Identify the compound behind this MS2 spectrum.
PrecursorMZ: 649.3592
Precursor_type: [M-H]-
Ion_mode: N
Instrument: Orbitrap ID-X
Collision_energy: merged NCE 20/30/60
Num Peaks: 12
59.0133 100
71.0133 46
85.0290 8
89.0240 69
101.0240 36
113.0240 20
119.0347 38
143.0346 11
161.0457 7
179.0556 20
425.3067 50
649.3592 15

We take [M-H]-, so the intact neutral weighs 649.3592 + 1.0073 = 650.3665 Da.
Exam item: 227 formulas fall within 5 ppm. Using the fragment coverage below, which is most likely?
C29H47FN10O6 +0.1 ppm, 100%
C33H56F2O8S +0.1 ppm, 100%
C35H54O11 -0.2 ppm, 100%
C31H50F4N4O6 -0.3 ppm, 100%
Tie-break: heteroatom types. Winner C35H54O11 (-0.2 ppm, RDBE 9); runner-up C29H47FN10O6 needs more element kinds.
Identify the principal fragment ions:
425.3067 C28H41O3-, loss of C7H12O8
119.0347 C4H7O4-, loss of C31H46O7
89.0240 C3H5O3-, loss of C32H48O8
71.0133 C3H3O2-, loss of C32H50O9
59.0133 C2H3O2-, loss of C33H50O9; acetate or sugar cross-ring ion
Substructure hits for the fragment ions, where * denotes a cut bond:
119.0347 *OC(CO)C(O)C(*)O
71.0133 *C(*)(C)C(=O)O
Compound: Fallaxsaponin A. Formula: C35H54O11. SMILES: CC1(C)CCC2(C(=O)O)CCC3=C(CCC4C3(C)CCC3C4(C)CC(O)C(OC4OC(CO)C(O)C(O)C4O)C3(C)C(=O)O)C2C1.
